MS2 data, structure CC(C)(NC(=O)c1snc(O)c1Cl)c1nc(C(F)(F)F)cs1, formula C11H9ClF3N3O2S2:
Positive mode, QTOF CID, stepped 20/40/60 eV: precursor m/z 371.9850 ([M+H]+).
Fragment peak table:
strong (>30%): 174.019 194.025
medium (5-30%): 106.977 178.968
weak (<5%): 86.970 92.050 135.962 161.941 371.985
